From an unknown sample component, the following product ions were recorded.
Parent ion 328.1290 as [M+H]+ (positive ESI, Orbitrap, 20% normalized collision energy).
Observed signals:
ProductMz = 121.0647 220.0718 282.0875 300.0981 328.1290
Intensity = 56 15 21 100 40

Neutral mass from [M+H]+: 328.1290 - 1.0073 = 327.1217 Da.
5 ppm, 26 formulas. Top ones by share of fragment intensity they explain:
C17H17N3O4 -0.6 ppm, 100%
C12H18ClN7O2 +2.1 ppm, 100%
C11H18N7O3P +2.6 ppm, 100%
C10H17N9O2S -2.7 ppm, 100%
Coverage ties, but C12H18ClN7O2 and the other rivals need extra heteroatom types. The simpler C17H17N3O4 is right (-0.6 ppm; RDBE 11).
Given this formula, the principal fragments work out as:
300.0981 C15H14N3O4+, loss of ethylene (C2H4)
282.0875 C15H12N3O3+, loss of ethanol (C2H6O)
220.0718 C10H10N3O3+, loss of C7H8O
121.0647 C8H9O+, loss of C9H9N3O3; methoxybenzyl
Conclusion: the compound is CCOC(=O)c1c[nH]c2c(cnn2Cc2ccc(OC)cc2)c1=O, formula C17H17N3O4.
